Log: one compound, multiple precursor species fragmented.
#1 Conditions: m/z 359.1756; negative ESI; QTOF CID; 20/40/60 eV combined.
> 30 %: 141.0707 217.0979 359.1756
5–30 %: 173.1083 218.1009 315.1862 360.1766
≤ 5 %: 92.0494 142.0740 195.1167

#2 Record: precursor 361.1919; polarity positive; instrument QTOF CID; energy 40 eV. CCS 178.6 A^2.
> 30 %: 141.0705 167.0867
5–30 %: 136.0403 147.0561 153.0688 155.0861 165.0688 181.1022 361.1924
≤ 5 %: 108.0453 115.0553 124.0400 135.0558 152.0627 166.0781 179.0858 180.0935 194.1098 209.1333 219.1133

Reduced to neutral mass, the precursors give 360.1829 from 359.1756 as [M-H]-; 360.1846 from 361.1919 as [M+H]+.
1. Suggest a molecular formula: C23H24N2O2
2. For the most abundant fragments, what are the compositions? from the [M-H]- precursor, 315.1862 C22H23N2-, 217.0979 C12H13N2O2-, 195.1167 C15H15-, 173.1083 C11H13N2-, 141.0707 C11H9-
3. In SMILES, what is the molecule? CC1(Cc2cccc3ccccc23)CCCN1Cc1ncccc1C(=O)O
